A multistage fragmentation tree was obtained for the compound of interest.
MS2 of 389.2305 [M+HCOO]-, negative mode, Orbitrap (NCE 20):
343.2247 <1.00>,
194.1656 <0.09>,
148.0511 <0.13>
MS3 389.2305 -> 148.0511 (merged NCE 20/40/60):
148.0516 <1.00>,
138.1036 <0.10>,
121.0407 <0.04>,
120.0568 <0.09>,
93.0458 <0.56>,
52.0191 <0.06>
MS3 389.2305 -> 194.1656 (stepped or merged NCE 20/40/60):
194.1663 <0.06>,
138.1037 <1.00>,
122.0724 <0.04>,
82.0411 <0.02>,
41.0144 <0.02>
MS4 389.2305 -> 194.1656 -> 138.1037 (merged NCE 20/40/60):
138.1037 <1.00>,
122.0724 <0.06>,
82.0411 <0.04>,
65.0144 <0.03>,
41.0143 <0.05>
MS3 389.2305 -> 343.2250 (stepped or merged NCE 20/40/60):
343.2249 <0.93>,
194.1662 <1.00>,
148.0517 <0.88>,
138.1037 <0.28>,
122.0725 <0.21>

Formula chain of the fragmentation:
C19H29N6O3- -(C12H23N3O2)-> C7H6N3O-
C19H29N6O3- -(C8H9N3O3)-> C11H20N3- -(C4H8)-> C7H12N3-
C19H29N6O3- -(CH2O2)-> C18H27N6O-
1. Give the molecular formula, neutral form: C18H28N6O
2. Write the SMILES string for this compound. Cc1nccc(CNC(=O)Nc2cc(C(C)(C)C)nn2C(C)(C)C)n1
